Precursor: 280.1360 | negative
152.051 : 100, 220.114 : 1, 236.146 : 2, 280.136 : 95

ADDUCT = [M-H]-
CANDIDATE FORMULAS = C15H20FNO3 (+2.0 ppm), C13H22F3NS (+2.7 ppm), C10H21ClFN5O (+5.0 ppm), C15H23NO2S (-6.0 ppm); 16 CHNOPSFCl formulas within 10 ppm
FORMULA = C15H20FNO3
FRAGMENTS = 152.051 C8H7FNO-
SMILES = CCC(CC)(CC(=O)O)NC(=O)c1ccc(F)cc1C
INSTRUMENT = Bruker timsTOF Pro 2
COLLISION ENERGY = 20 eV
CCS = 166.5
